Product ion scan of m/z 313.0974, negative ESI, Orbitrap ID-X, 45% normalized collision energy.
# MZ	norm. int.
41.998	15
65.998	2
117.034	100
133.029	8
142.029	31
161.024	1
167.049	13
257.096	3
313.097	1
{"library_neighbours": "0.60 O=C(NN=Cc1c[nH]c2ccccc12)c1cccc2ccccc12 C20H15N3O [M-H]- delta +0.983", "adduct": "[M-H]-", "formula": "C20H14N2O2", "precursor_ion": "C20H13N2O2-", "smiles": "O=C(NN=Cc1cccc2ccccc12)c1cc2ccccc2o1"}
